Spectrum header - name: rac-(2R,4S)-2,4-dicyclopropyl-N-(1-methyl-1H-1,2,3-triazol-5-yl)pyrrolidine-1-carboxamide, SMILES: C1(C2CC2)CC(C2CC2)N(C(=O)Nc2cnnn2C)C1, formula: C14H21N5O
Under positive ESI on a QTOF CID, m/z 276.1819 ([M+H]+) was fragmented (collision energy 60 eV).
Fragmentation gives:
tall (30-100%): m/z 83.0247, 125.0463
medium (5-30%): m/z 69.0455, 77.0392, 79.0550, 91.0549
short (0-5%): m/z 110.0971
